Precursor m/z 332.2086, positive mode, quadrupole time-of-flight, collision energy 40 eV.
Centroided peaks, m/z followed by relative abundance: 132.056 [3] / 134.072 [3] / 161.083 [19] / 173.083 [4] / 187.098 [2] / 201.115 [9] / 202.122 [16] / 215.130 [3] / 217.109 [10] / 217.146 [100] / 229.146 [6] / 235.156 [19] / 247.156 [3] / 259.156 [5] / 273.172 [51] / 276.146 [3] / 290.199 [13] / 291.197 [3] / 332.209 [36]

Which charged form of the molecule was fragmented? [M+H]+. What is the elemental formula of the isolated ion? C17H26N5O2+. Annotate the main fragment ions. 290.199 C15H24N5O+; 273.172 C15H21N4O+; 235.156 C12H19N4O+; 217.146 C12H17N4+; 161.083 C8H9N4+. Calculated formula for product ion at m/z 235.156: C12H19N4O+. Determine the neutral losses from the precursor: C2H2O (ketene) to 290.199. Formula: C17H25N5O2. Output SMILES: CC(=O)NCC1CN(c2nccn3nc(C(C)(C)C)cc23)CCO1.
